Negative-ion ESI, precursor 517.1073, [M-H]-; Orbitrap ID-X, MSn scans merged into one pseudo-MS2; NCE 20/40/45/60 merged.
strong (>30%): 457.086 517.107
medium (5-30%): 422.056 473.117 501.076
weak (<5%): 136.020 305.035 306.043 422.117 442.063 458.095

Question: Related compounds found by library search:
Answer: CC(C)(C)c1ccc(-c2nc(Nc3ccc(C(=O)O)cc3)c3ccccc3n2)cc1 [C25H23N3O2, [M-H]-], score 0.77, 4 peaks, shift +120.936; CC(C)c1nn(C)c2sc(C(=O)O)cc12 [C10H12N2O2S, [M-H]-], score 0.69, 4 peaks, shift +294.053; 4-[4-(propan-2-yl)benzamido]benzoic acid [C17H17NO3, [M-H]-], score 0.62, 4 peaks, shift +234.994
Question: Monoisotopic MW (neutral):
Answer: 518.1157
Question: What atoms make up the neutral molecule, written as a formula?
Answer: C27H20ClFN4O4
Question: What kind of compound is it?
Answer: Benzazepines
Question: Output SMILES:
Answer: COc1cc(Nc2ncc3c(n2)-c2ccc(Cl)cc2C(c2c(F)cccc2OC)=NC3)ccc1C(=O)O
Question: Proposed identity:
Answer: Alisertib
